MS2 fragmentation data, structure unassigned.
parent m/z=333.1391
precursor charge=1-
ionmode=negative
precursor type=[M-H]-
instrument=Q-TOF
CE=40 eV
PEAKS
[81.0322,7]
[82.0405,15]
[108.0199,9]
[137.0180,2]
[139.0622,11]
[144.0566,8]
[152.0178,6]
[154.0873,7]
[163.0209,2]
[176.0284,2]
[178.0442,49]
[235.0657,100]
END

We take [M-H]-, so the intact neutral weighs 333.1391 + 1.0073 = 334.1464 Da.
formula_candidates=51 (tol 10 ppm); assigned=C16H22N4O2S; error=+0.1 ppm; rdbe=8
My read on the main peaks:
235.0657 C10H11N4OS-, loss of C6H10O
178.0442 C8H8N3S-, loss of C8H13NO2
154.0873 C8H12NO2-, loss of C8H9N3S
139.0622 C5H7N4O-, loss of C11H14OS
108.0199 C4H2N3O-, loss of C12H19NOS
82.0405 C3H4N3-, loss of C13H17NO2S
Matched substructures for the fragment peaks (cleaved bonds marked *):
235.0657 *NCC(=O)Nc1ccnn1Cc1ccsc1
178.0442 *Nc1ccnn1Cc1ccsc1
154.0873 *C(=O)CNC(=O)CC(C)(C)C
139.0622 *NCC(=O)Nc1ccnn1*
Matched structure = 3,3-dimethyl-N-[({1-[(thiophen-3-yl)methyl]-1H-pyrazol-5-yl}carbamoyl)methyl]butanamide, C16H22N4O2S, CC(C)(C)CC(=O)NCC(=O)Nc1ccnn1Cc1ccsc1
